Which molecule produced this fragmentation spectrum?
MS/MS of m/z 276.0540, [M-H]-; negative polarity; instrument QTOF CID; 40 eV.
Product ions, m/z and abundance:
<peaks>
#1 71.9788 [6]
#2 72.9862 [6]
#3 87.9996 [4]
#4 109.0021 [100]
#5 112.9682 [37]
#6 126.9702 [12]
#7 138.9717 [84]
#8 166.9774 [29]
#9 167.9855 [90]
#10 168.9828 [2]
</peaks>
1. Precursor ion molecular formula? C9H9F3N5S-
2. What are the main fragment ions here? 167.9855 C3HF3N3S-
3. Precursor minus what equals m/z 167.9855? C6H8N2
4. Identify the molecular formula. C9H10F3N5S
5. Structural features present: aniline nitrogen; pyrazole; trifluoromethyl
6. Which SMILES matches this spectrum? Cc1c(CNc2nnc(C(F)(F)F)s2)cnn1C
7. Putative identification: N-[(1,5-dimethyl-1H-pyrazol-4-yl)methyl]-5-(trifluoromethyl)-1,3,4-thiadiazol-2-amine
